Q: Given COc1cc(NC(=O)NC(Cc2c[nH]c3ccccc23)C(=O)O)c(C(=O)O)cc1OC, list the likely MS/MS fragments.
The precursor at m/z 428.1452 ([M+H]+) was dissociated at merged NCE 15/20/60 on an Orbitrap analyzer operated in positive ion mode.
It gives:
strong | 180.0656 [C9H10NO3+] 198.0762 [C9H12NO4+] 152.0704 [C8H10NO2+] 188.0708 [C11H10NO2+] 205.0974 [C11H13N2O2+]
medium | 146.0599 [C9H8NO+] 231.0767 [C12H11N2O3+] 206.0447 [C10H8NO4+] 125.0595 [C7H9O2+] 118.0650 [C8H8N+] 144.0806 [C10H10N+] 185.0708 [C11H9N2O+] 130.0651 [C9H8N+]
weak | 150.0548 [C8H8NO2+] 159.0916 [C10H11N2+] 132.0806 [C9H10N+]
